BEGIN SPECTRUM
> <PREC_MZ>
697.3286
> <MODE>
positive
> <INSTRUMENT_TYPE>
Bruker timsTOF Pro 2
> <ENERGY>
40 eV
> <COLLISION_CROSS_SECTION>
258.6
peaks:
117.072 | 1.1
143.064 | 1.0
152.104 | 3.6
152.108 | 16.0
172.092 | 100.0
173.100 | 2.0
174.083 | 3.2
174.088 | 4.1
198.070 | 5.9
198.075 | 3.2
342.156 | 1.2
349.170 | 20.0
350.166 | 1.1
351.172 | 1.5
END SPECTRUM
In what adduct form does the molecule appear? [2M+H]+
What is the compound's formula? C17H24N4O2S
Parent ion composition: C34H49N8O4S2+
Name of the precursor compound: 3-[(5-tert-butyl-1,3,4-thiadiazol-2-yl)methyl]-1-(1-hydroxy-3-phenylpropan-2-yl)urea
Structure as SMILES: CC(C)(C)c1nnc(CNC(=O)NC(CO)Cc2ccccc2)s1
